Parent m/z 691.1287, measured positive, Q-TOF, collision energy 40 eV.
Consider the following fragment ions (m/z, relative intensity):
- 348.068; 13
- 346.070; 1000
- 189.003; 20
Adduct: [2M+H]+
Formula: C13H16FN3O3S2
Rdbe: 7
